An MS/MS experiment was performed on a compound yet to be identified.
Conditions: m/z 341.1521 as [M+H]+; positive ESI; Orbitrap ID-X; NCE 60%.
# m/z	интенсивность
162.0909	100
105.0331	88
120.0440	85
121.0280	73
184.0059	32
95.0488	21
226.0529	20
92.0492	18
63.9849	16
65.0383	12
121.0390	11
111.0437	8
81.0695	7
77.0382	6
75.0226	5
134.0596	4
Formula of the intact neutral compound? C16H24N2O4S
Functional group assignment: amide, alcohol, sulfonamide, benzene ring, piperidine
Which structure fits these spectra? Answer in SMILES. CC(C)NS(=O)(=O)c1ccc(C(=O)N2CCC(C)C(O)C2)cc1
Chemical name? 4-(3-hydroxy-4-methylpiperidine-1-carbonyl)-N-(propan-2-yl)benzene-1-sulfonamide
